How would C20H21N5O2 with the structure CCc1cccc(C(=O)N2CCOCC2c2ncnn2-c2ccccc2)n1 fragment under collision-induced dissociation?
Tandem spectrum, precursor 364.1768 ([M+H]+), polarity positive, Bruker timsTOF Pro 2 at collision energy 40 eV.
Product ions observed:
| m/z | rel. int. |
|---|---|
| 79.055 | 16 |
| 106.066 | 100 |
| 124.077 | 11 |
| 134.061 | 20 |
| 146.072 | 6 |
| 177.103 | 7 |
| 219.113 | 27 |
CCS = 183.2
